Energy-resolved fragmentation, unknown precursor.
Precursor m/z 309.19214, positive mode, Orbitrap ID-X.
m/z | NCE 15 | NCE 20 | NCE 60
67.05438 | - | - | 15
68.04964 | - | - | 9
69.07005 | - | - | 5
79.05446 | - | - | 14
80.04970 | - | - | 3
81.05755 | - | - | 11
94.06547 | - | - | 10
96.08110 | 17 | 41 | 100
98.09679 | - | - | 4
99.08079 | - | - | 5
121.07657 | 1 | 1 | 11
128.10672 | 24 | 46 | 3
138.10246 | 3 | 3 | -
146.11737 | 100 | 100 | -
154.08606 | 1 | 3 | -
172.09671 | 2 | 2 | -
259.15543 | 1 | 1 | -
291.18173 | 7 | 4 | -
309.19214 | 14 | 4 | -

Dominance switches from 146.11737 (C7H16NO2+) to 96.08110 (C6H10N+) across the collision energy range.
- Precursor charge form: [M+H]+
- Which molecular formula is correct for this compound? C15H24N4O3
- Propose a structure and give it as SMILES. C(OC)C1(O)CCN(C(=O)NC2CCc3[nH]ncc3C2)CC1
